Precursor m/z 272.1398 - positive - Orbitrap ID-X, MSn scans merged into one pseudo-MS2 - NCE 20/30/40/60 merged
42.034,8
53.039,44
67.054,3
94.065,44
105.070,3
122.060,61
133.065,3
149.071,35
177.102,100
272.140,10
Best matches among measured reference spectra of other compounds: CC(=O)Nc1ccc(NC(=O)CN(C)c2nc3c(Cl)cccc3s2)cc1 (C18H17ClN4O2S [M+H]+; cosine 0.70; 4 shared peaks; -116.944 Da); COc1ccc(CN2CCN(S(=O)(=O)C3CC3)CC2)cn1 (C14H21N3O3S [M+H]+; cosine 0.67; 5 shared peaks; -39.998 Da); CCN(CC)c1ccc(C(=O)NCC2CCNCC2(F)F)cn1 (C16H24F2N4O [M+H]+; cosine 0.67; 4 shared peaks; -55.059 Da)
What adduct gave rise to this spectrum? [M+H]+
Formula: C15H17N3O2
Which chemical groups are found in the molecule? amide; pyridine
Inferred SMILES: CCN(C(=O)c1oc(C2CC2)nc1C)c1ccncc1
